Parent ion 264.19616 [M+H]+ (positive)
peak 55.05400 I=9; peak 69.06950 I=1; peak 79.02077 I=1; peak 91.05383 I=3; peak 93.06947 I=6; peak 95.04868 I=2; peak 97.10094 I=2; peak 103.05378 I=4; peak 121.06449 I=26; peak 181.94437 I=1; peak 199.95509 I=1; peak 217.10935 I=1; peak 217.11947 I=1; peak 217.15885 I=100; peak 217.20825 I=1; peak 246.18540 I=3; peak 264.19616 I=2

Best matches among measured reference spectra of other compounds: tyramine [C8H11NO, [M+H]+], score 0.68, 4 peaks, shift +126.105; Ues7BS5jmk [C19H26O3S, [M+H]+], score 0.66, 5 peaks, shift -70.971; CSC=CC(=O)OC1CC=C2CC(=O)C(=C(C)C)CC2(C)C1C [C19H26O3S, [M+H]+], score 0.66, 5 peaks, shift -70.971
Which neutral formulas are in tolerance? C9H25N7S (-1.3 ppm), C16H25NO2 (+1.3 ppm), C13H26FNO3 (-3.0 ppm), C11H26ClN5 (+4.6 ppm)
MolecularFormula: C16H25NO2
Composition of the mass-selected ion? C16H26NO2+
Major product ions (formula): 217.15885 C15H21O+; 121.06449 C8H9O+; 55.05400 C4H7+
Signature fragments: 91.05383 = benzyl/tropylium
Is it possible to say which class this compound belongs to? Benzenoids / Phenol ethers
Please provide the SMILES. NCCC(O)c1cccc(OCC2CCCCC2)c1
Known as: Emixustat
Which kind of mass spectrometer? Orbitrap ID-X
Which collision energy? merged NCE 15/20/60
